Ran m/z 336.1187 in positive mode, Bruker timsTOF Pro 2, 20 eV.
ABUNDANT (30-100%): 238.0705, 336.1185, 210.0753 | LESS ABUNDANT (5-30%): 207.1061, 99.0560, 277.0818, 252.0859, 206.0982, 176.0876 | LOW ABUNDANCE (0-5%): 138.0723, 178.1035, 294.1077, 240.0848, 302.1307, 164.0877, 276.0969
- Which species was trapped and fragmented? [M+H]+
- Provide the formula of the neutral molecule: C16H18FN3O2S
- SMILES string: Cc1ccc(F)c(N2CCCC(SCc3noc(C)n3)C2=O)c1
